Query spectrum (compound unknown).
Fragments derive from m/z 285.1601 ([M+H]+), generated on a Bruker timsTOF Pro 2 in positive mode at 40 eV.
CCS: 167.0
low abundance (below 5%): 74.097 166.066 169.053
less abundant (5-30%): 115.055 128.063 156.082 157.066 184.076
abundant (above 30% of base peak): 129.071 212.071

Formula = C17H20N2O2
Smiles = CCN(CC)C(=O)c1cc(-c2ccccc2)c(C)[nH]c1=O
